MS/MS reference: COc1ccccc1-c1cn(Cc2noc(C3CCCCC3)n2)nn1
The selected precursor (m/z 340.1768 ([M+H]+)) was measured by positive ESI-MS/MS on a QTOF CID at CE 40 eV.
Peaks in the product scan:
strong (>30%): 83.086 [C6H11+] 133.053 145.052 160.072 187.074 202.098
medium (5-30%): 91.055 [C7H7+] 95.086 117.058 121.065 131.050 132.050 148.075 [C9H10NO+] 158.058 165.103 [C9H13N2O+] 175.087 186.068 [C10H8N3O+] 214.062 215.093 [C11H11N4O+] 340.177 [C18H22N5O2+]
Collision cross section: 189.4
